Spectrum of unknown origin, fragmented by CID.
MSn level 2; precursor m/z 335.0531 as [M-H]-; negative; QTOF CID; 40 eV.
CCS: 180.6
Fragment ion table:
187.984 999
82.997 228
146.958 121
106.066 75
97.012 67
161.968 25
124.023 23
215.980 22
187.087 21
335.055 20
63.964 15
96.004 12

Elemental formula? C15H16N2O3S2
Connectivity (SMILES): Cc1ccc(N2CCC(NS(=O)(=O)c3cccs3)C2=O)cc1
Common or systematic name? N-[1-(4-methylphenyl)-2-oxopyrrolidin-3-yl]thiophene-2-sulfonamide
